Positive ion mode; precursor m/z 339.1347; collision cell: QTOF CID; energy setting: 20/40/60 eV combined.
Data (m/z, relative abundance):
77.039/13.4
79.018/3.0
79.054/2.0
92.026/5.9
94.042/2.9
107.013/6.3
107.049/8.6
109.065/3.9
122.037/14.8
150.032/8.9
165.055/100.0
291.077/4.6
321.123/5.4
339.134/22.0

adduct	[M+H]+
formula	C19H18N2O4
fragments	321.123 C19H17N2O3+; 291.077 C17H11N2O3+; 165.055 C9H9O3+; 122.037 C7H6O2+; 109.065 C7H9O+; 107.049 C7H7O+; 92.026 C6H4O+; 77.039 C6H5+
diagnostic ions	77.039 = phenyl
smiles	COc1ccc(OC)c(C(=O)Nc2cccc3c(OC)ccnc23)c1
